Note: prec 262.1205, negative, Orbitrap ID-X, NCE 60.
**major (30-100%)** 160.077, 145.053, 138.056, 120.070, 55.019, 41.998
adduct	[M-H]-
neutral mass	263.1270
candidate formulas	C10H18FN3O4 (-1.4 ppm), C13H17N3O3 (+3.0 ppm), C11H19F2N3S (+3.8 ppm), C12H22ClNO3 (-4.0 ppm); 5 CHNOPSFCl formulas within 5 ppm
formula	C13H17N3O3
diagnostic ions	41.998 = cyanate
smiles	Cc1c(C2C(C(=O)O)CC(=O)N2C2CC2)cnn1C
